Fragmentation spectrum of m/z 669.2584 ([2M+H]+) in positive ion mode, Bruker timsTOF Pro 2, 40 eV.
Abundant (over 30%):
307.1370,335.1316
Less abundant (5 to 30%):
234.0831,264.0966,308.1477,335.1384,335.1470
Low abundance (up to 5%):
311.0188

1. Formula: C16H16F2N4O2
2. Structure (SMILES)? CC1C(=O)NCCCN1C(=O)c1ccn(-c2cc(F)cc(F)c2)n1
